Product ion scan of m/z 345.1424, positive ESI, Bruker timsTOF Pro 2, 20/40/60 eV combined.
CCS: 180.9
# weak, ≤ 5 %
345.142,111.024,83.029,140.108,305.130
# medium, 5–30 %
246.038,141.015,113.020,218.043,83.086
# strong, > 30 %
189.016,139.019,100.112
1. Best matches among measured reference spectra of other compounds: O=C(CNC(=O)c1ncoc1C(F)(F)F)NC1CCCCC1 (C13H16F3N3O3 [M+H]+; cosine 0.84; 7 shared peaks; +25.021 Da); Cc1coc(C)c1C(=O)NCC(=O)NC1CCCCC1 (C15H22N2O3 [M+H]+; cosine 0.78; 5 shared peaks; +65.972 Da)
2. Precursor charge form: [M+H]+
3. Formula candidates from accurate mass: C16H19F3N2O3 (+1.0 ppm), C13H29ClN2O2S2 (-2.3 ppm), C14H24F3O4P (-3.8 ppm), C11H22F2N4O4S (+6.2 ppm); 70 CHNOPSFCl formulas within 10 ppm
4. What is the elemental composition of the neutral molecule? C16H19F3N2O3
5. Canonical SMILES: O=C(CNC(=O)c1ccc(F)cc1OC(F)F)NC1CCCCC1
